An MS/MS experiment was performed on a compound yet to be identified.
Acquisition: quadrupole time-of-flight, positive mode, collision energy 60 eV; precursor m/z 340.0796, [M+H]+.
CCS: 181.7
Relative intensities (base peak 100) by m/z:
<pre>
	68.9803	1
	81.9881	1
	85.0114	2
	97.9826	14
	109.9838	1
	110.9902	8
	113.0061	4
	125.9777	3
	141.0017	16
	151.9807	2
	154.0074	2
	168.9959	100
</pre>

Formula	C14H17N3O3S2
Smiles	CCC(CC)c1nnc(NC(=O)c2ccc(C(=O)OC)s2)s1
Name	methyl 5-{[5-(pentan-3-yl)-1,3,4-thiadiazol-2-yl]carbamoyl}thiophene-2-carboxylate
